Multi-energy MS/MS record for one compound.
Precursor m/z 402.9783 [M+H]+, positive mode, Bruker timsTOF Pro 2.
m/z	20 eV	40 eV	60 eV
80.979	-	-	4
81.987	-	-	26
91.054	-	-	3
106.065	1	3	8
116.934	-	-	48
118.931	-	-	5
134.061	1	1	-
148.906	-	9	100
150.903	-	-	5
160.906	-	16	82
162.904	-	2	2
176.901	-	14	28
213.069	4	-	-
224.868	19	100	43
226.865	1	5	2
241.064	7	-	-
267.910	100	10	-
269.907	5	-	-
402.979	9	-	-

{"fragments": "267.910 C6H7BrNO2S2+; 224.868 C4H2BrO2S2+; 160.906 C4H2BrS+; 81.987 C4H2S+", "formula": "C14H15BrN2O3S2", "name": "2-(N-methyl-5-bromothiophene-2-sulfonamido)-N-(2-methylphenyl)acetamide", "smiles": "Cc1ccccc1NC(=O)CN(C)S(=O)(=O)c1ccc(Br)s1"}
